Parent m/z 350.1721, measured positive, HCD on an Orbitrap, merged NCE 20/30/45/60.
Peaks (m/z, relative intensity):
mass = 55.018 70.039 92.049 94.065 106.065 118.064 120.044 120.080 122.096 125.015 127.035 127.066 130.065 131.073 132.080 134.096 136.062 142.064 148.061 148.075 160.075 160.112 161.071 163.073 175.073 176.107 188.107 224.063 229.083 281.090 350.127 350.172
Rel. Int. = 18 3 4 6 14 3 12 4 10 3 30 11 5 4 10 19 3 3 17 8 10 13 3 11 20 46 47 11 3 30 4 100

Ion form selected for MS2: [M+H]+. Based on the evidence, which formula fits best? C18H19N7O. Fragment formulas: 188.107 C12H14NO+; 176.107 C11H14NO+; 175.073 C7H7N6+; 160.112 C11H14N+; 148.061 C6H6N5+; 134.096 C9H12N+; 106.065 C7H8N+; 55.018 C3H3O+. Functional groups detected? amide, benzene ring, pyrimidine. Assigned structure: CCN(C(=O)C1CN(c2cc(-n3cncn3)ncn2)C1)c1ccccc1.
